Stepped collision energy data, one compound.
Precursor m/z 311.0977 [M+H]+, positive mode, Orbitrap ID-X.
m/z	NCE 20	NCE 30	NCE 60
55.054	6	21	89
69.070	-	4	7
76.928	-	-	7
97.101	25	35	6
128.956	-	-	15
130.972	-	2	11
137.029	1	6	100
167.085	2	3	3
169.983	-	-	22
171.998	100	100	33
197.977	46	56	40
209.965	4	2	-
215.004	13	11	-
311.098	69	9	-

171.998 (C7H7ClNS+) rules the low-energy spectrum, and 137.029 (C7H7NS+) rules the high-energy one.
Fragments	215.004 C8H8ClN2OS+, 197.977 C8H5ClNOS+, 171.998 C7H7ClNS+, 169.983 C7H5ClNS+, 137.029 C7H7NS+, 97.101 C7H13+, 55.054 C4H7+
Formula	C15H19ClN2OS
Smiles	Cn1c(C(=O)NC2CCCCCC2)cc2sc(Cl)cc21
